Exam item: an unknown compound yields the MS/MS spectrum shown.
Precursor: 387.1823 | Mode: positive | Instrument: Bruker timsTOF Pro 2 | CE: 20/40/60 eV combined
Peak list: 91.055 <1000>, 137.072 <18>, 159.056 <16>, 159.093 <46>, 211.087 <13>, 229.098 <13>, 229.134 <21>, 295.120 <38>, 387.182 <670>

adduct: [M+H]+
fragments: 295.120 C16H15N4O2+; 159.093 C10H11N2+; 91.055 C7H7+
diagnostic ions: 91.055 = benzyl/tropylium
formula: C23H22N4O2
rdbe: 15
smiles: Cc1ccc(C#N)cc1NC(=O)C1CCOC1c1cnn(Cc2ccccc2)c1
